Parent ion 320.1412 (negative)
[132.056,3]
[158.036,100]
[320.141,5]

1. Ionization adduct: [M-H]-
2. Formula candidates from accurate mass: C11H21ClFN7O (+1.4 ppm), C19H19N3O2 (+2.3 ppm), C16H23N3O2S (-8.2 ppm); 34 CHNOPSFCl formulas within 10 ppm
3. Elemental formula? C19H19N3O2
4. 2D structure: O=C(Nc1nc2ccccc2[nH]1)C1(c2ccccc2)CCOCC1
5. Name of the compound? N-(1H-1,3-benzodiazol-2-yl)-4-phenyloxane-4-carboxamide
6. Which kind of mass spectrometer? Bruker timsTOF Pro 2
7. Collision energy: 40 eV
8. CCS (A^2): 182.1
